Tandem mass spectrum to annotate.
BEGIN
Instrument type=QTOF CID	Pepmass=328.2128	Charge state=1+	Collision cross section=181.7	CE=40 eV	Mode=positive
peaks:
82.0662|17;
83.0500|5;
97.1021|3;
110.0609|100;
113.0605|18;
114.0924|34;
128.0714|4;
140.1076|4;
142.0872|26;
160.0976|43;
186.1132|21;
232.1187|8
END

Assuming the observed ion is [M+H]+, M is 328.2128 - 1.0073 = 327.2055 Da.
Exam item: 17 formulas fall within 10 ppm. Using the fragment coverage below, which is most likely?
C18H25N5O -1.2 ppm, 57%
C17H29NO5 +2.9 ppm, 100%
C15H26FN5O2 -4.7 ppm, 82%
C16H30N3O2P -6.2 ppm, 75%
C18H30FNOS +7.1 ppm, 60%
The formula C17H29NO5 best accounts for the observed fragments, at +2.9 ppm and RDBE 4.
Peak-by-peak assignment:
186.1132 C9H16NO3+, loss of C8H14O2
160.0976 C7H14NO3+, loss of C10H16O2
142.0872 C7H12NO2+, loss of C10H18O3
114.0924 C6H12NO+, loss of C11H18O4
110.0609 C6H8NO+, loss of C11H22O4
Substructures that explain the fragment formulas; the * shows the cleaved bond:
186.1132 *OC(C)C(=O)N1CCC(*)(COC)C1
160.0976 *N1CCC(COC)(C(=O)O)C1
114.0924 *N1CCC(*)(COC)C1
110.0609 *N1CCC(*)(COC)C1
Which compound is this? 1-[2-(cycloheptyloxy)propanoyl]-3-(methoxymethyl)pyrrolidine-3-carboxylic acid, C17H29NO5, SMILES CC(OC1CCCCCC1)C(=O)N1CCC(COC)(C(=O)O)C1.
